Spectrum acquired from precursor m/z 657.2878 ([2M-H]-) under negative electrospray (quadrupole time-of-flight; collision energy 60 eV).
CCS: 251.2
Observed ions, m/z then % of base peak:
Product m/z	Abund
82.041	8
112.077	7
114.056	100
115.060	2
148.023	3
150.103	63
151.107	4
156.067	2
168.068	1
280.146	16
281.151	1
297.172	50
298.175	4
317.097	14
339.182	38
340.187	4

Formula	C16H19N5O3
Smiles	COc1ccc(CN2CC(C(=O)Nc3n[nH]c(C)n3)CC2=O)cc1
